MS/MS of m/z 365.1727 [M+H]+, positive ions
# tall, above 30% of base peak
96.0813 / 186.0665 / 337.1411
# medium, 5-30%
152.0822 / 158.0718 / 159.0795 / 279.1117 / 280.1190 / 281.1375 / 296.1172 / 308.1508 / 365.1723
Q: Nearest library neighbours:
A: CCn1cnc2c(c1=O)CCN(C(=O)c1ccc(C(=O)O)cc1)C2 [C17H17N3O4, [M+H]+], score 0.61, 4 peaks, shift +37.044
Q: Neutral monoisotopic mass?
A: 364.1648
Q: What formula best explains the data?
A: C19H20N6O2
Q: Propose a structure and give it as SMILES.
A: Cc1nnc(C23CCC2CCN3C(=O)Cc2ccc(-n3cnnc3)cc2)o1
Q: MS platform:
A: Bruker timsTOF Pro 2
Q: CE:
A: 40 eV
Q: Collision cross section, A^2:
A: 185.1
